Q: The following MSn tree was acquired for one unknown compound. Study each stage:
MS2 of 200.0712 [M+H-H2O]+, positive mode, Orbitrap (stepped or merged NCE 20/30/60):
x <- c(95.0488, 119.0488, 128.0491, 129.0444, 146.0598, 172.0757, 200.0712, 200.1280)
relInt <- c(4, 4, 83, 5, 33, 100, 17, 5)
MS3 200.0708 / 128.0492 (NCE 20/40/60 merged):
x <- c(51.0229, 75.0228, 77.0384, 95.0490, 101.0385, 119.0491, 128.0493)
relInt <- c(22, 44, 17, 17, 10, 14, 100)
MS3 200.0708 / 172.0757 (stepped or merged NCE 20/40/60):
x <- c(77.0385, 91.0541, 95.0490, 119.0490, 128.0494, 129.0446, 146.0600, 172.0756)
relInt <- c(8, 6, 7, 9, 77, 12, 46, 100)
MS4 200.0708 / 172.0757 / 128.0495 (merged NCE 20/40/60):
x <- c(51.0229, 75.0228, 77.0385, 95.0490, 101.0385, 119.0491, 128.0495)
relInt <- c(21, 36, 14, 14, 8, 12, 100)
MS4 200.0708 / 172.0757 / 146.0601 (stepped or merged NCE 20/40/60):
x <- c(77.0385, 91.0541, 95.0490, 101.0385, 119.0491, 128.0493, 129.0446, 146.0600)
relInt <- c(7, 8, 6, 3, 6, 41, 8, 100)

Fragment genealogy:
C12H10NO2+, minus C3H4O2 gives C9H6N+
C12H10NO2+, minus CO gives C11H10NO+, minus C2H4O gives C9H6N+
C12H10NO2+, minus CO gives C11H10NO+, minus C2H2 gives C9H8NO+
Q: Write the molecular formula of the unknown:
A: C12H11NO3
Q: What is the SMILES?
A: CC(C(=O)O)n1ccc2ccccc2c1=O
